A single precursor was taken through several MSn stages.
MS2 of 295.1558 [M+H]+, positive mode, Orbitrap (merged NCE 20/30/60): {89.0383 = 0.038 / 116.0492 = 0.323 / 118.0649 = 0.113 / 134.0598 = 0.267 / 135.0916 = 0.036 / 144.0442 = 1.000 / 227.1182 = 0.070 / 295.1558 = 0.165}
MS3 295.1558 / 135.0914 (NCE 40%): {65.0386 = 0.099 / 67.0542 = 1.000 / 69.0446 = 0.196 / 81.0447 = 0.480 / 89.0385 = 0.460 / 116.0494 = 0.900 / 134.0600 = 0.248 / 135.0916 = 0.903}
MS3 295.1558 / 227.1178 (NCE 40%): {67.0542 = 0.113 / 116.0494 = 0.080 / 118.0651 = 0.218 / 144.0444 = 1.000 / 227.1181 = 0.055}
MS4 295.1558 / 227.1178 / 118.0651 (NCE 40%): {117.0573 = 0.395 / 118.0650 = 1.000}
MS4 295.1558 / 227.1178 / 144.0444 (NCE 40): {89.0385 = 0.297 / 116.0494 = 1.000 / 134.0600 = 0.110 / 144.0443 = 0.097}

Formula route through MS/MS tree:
C17H19N4O+, minus C9H8N2O gives C8H11N2+
C17H19N4O+, minus C3H4N2 gives C14H15N2O+, minus C6H7NO gives C8H8N+
C17H19N4O+, minus C3H4N2 gives C14H15N2O+, minus C5H9N gives C9H6NO+
formula: C17H18N4O
smiles: O=C(NC1CC(Cn2cccn2)C1)c1cc2ccccn2c1
